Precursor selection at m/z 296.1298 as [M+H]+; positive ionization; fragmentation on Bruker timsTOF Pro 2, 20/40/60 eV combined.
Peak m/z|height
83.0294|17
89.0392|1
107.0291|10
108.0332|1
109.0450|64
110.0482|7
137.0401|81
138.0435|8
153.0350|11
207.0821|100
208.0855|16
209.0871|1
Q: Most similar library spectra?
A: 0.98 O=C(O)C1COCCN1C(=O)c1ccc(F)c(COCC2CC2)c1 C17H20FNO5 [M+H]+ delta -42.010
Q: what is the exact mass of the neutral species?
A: 295.1220
Q: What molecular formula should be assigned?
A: C15H18FNO4
Q: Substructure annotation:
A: carboxylic acid; amide; benzene ring; aryl fluoride
Q: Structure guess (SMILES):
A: CN(CC(=O)O)C(=O)c1ccc(F)c(COCC2CC2)c1
